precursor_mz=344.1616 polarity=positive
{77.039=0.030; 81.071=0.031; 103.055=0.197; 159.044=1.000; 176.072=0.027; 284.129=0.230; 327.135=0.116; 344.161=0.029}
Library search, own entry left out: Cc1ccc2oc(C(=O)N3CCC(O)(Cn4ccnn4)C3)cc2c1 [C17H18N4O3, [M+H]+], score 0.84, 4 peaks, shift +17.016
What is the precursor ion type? [M+H]+
Neutral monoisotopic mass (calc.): 343.1532
What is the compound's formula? C18H21N3O4
Candidate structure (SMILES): Cc1cccc2cc(C(=O)NC3CCC(C(=O)NC(N)=O)CC3)oc12
Which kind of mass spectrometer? Bruker timsTOF Pro 2
Which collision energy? 20/40/60 eV combined
CCS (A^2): 185.2
